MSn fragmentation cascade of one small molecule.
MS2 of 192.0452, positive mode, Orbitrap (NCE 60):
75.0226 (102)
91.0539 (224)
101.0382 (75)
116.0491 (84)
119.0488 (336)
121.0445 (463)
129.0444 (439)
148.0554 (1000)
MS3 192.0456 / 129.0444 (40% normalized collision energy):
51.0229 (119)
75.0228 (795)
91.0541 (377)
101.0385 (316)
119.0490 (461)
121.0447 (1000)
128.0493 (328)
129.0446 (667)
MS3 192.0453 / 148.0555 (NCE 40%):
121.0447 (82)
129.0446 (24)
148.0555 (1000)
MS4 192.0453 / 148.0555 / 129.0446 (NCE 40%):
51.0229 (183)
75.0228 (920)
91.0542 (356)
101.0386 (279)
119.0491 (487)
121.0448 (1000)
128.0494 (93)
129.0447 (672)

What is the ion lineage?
C10H7FNO2+, minus CO2 gives C9H7FN+
{"adduct": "[M+H]+", "formula": "C10H6FNO2", "smiles": "O=C(O)c1c(F)ccc2ccncc12"}
